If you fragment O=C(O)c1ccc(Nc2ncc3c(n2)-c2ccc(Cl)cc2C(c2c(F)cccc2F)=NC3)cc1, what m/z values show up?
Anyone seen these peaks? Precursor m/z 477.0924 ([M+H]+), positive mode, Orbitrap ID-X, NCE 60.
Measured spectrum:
(55.0541 0.33)|(79.0539 0.49) <C6H7+>|(86.0597 1.00)|(127.0351 0.40)
(140.0304 0.54) <C7H4F2N+>|(145.0758 0.36)|(281.0889 0.20)|(287.0313 0.37)
(288.0391 0.76)|(289.0469 0.35)|(316.0577 0.39)
